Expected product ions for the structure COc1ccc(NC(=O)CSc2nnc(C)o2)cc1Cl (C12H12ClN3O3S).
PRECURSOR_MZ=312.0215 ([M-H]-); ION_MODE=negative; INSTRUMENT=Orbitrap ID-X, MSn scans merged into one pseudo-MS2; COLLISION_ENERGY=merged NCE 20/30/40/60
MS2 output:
41.0143; 7.8 "CHN2-"
41.9980; 13.2 "CNO-"
57.9754; 100.0 "CNS-"
72.9863; 7.9 "CHN2S-"
83.0250; 79.5 "C3H3N2O-"
98.0354; 3.0
114.9966; 44.8 "C3H3N2OS-"
130.0173; 4.4
165.9938; 81.4
181.0174; 28.0
223.0152; 68.5
238.0380; 62.6
270.0099; 4.8 "C10H9ClN3O2S-"
312.0205; 5.9 "C12H11ClN3O3S-"
